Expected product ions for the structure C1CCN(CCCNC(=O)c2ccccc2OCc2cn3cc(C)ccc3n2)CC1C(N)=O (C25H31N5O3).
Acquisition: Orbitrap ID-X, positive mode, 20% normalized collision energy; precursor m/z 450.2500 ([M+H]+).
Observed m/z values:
[145.076,100] [C9H9N2+]|[167.118,3] [C9H15N2O+]|[239.118,6] [C15H15N2O+]|[265.097,14] [C16H13N2O2+]|[273.171,5]|[287.139,6] [C16H19N2O3+]|[322.155,8] [C19H20N3O2+]|[330.229,3]|[450.250,34] [C25H32N5O3+]
